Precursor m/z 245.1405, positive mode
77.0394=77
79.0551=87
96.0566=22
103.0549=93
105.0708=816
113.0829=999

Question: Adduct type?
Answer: [M+H]+
Question: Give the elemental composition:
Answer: C13H16N4O
Question: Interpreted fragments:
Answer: 113.0829 C4H9N4+; 105.0708 C8H9+; 103.0549 C8H7+; 79.0551 C6H7+; 77.0394 C6H5+
Question: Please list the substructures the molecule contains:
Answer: amide; benzene ring
Question: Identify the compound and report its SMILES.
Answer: Cc1nnc(NC(=O)C(C)c2ccccc2)n1C
Question: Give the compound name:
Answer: N-(4,5-dimethyl-4H-1,2,4-triazol-3-yl)-2-phenylpropanamide
Question: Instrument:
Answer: Bruker timsTOF Pro 2
Question: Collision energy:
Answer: 40 eV
Question: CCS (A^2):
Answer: 154.6
